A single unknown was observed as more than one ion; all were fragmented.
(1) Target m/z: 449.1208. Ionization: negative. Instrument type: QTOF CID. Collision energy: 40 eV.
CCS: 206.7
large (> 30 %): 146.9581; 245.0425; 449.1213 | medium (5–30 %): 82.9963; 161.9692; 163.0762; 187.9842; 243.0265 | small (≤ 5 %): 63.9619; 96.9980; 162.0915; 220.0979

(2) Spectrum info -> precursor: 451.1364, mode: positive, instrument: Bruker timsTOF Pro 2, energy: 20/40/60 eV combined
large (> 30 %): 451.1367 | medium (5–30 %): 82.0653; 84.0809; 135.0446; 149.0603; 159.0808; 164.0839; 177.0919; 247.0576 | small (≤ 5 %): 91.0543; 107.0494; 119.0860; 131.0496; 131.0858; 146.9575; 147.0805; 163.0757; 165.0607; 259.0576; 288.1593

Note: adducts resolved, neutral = 450.1281 from 449.1208 as [M-H]-, 450.1291 from 451.1364 as [M+H]+.
Neutral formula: C21H26N2O5S2. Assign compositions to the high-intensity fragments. from the [M+H]+ precursor, 177.0919 C11H13O2+, 164.0839 C10H12O2+, 135.0446 C8H7O2+, 84.0809 C5H10N+, 82.0653 C5H8N+. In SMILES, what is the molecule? c1csc(S(=O)(=O)NC2CCN(C(=O)COc3cccc4c3OC(C)(C)C4)CC2)c1.
